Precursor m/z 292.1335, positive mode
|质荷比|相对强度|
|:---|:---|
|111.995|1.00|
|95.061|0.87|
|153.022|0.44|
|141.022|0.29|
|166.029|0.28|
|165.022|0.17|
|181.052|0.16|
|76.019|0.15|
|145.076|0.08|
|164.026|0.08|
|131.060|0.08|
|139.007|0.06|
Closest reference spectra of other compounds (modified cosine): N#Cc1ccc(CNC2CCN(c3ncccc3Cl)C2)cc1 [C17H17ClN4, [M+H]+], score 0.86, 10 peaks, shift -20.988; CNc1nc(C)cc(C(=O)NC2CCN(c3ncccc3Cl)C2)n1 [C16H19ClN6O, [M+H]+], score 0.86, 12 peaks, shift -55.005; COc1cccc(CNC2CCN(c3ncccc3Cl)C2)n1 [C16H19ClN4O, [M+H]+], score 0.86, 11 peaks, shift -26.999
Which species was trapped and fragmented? [M+H]+
Neutral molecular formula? C14H18ClN5
Annotated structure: Cc1c[nH]nc1CNC1CCN(c2ncccc2Cl)C1
Instrument: Bruker timsTOF Pro 2
Energy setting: 60 eV
Collision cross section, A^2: 167.1
